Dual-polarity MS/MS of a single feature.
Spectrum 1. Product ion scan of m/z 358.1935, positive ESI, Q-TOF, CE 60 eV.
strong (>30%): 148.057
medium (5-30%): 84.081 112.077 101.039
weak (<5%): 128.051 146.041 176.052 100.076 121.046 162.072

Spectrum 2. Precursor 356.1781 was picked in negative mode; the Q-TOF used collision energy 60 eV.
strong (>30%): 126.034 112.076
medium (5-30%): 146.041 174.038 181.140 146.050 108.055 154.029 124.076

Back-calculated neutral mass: 357.1862 from 358.1935 as [M+H]+, 357.1854 from 356.1781 as [M-H]-.
formula	C20H24FN3O2
fragments	from the [M-H]- precursor, 174.038 C10H5FNO-, 154.029 C10H4NO-, 146.041 C9H5FN-, 126.034 C9H4N-, 112.076 C6H10NO-
smiles	c1cc(F)cc2c(CC(=O)N3CCCC(C(=O)NCC4CC4)C3)c[nH]c12
